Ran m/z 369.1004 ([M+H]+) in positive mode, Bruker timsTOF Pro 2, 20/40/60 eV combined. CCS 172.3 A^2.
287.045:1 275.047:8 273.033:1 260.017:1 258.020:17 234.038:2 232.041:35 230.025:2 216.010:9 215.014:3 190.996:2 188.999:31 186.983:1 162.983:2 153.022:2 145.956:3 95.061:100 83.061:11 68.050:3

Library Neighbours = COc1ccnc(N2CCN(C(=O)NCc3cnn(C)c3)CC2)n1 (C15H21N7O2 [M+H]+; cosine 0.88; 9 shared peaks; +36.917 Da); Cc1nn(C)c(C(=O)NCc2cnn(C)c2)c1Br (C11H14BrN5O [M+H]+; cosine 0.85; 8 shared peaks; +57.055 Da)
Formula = C15H18Cl2N6O
Fragments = 232.041 C9H12Cl2N3+, 188.999 C7H7Cl2N2+, 95.061 C5H7N2+
Groups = urea, pyridine, piperazine, pyrazole, aryl chloride
Smiles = Cc1n[nH]cc1CNC(=O)N1CCN(c2ncc(Cl)cc2Cl)CC1
